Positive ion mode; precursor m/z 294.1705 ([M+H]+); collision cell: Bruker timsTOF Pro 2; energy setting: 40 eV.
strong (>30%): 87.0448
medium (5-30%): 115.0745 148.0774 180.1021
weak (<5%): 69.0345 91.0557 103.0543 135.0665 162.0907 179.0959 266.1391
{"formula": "C16H23NO4", "smiles": "C(CCC(=O)OCC)N1CCOC(c2cccc(O)c2)C1", "name": "ethyl 4-[2-(3-hydroxyphenyl)morpholin-4-yl]butanoate"}
